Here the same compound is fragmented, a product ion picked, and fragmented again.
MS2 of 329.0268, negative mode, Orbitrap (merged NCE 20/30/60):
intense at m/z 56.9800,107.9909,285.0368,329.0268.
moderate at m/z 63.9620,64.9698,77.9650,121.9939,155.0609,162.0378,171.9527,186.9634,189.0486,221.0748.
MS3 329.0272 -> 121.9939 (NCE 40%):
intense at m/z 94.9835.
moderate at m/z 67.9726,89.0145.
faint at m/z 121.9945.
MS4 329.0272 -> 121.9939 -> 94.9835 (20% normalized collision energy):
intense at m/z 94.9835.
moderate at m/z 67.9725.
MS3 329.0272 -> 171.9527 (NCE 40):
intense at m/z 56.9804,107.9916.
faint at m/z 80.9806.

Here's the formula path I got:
C12H13N2O5S2- -(C7H11NO3)-> C5H2NO2S2-
Adduct: [M-H]-
Formula: C12H14N2O5S2
Smiles: S(=O)(=O)(c1ccc(C#N)s1)N1CCC(OC)(C(=O)O)CC1
